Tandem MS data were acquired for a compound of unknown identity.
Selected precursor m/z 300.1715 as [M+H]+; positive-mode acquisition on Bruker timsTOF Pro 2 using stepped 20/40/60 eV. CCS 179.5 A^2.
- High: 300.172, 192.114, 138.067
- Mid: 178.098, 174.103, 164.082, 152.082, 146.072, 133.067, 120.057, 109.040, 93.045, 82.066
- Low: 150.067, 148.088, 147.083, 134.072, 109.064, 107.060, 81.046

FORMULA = C17H21N3O2
NAME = {2-[4-(4-methylphenoxy)piperidin-1-yl]pyrimidin-4-yl}methanol
SMILES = Cc1ccc(OC2CCN(c3nccc(CO)n3)CC2)cc1
